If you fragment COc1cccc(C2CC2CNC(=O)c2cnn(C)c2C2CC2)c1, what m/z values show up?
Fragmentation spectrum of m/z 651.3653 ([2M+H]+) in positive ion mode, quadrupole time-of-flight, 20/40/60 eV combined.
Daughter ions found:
326.186/1000 <C19H24N3O2+>|149.071/293 <C8H9N2O+>|161.095/82 <C11H13O+>|121.077/66 <C7H9N2+>|105.069/22 <C8H9+>
CCS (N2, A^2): 244.0
